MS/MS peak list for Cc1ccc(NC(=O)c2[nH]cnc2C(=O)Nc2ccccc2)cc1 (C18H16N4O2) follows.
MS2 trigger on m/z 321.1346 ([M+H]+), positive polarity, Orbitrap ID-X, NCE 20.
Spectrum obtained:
214.0612:59[C11H8N3O2+] 228.0768:100[C12H10N3O2+] 303.1241:27[C18H15N4O+] 321.1345:69[C18H17N4O2+]
